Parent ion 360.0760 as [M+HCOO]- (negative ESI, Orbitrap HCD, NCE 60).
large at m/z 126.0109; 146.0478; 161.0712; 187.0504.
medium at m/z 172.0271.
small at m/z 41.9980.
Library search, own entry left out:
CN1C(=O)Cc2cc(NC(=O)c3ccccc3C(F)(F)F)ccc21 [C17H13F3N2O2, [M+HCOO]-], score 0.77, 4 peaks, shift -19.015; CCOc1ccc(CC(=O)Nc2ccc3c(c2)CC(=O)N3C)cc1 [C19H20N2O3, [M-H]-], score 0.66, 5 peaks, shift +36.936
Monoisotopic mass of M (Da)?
315.0775
Identify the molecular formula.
C16H14ClN3O2
Q: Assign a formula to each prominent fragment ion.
187.0504 C10H7N2O2-; 41.9980 CNO-
Any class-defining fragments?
41.9980 = cyanate
In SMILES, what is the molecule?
CN1C(=O)Cc2cc(NC(=O)Nc3cccc(Cl)c3)ccc21
